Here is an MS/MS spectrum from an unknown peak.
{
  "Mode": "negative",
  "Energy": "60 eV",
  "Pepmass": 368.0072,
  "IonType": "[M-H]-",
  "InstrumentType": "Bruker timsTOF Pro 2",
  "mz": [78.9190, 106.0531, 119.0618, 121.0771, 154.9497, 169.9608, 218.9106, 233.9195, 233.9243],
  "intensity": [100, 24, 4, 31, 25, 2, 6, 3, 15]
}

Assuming [M-H]-, subtracting the adduct gives 368.0072 + 1.0073 = 369.0145 Da for the neutral.
Allowing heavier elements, C14H16BrN3O2S fits at -0.5 ppm (RDBE 8).
Fragment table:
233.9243 C6H5BrNO2S-, loss of C8H10N2
154.9497 C6H4Br-, loss of C8H11N3O2S
121.0771 C7H9N2-, loss of C7H6BrNO2S
106.0531 C6H6N2-, loss of C8H9BrNO2S
78.9190 Br-, loss of C14H15N3O2S; bromide
Annotation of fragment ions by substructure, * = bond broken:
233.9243 *N(*)S(=O)(=O)c1ccc(Br)cc1
154.9497 *c1ccc(Br)cc1
Hence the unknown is O=S(=O)(c1ccc(Br)cc1)N1CCC(c2ncc[nH]2)CC1, corresponding to C14H16BrN3O2S.
